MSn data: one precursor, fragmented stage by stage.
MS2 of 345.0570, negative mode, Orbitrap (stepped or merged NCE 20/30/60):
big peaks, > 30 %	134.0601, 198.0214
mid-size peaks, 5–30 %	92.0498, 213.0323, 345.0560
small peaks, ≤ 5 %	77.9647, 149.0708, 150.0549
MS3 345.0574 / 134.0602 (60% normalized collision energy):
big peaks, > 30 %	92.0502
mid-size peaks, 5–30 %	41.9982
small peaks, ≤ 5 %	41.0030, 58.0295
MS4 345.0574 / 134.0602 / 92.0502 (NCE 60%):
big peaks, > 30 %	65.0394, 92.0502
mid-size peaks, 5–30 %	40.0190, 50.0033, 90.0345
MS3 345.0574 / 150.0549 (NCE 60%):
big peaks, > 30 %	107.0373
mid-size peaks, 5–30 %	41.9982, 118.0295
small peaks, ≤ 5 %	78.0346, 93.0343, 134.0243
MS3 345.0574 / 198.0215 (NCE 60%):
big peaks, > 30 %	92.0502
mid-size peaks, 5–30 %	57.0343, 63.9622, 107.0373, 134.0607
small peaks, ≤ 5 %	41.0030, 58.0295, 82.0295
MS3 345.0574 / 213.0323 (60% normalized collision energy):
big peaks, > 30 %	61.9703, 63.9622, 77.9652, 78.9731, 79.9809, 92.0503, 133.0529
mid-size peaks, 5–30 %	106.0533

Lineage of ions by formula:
C13H17N2O5S2-, minus C5H9NO4S2 gives C8H8NO-, minus C2H2O gives C6H6N-
C13H17N2O5S2-, minus C5H9NO2S gives C8H8NO3S-
C13H17N2O5S2-, minus C5H8O2S gives C8H9N2O3S-
In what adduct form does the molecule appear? [M-H]-
Which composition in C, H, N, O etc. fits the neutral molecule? C13H18N2O5S2
Structural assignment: O=C(C)Nc1ccc(S(=O)(=O)NC(CCSC)C(=O)O)cc1
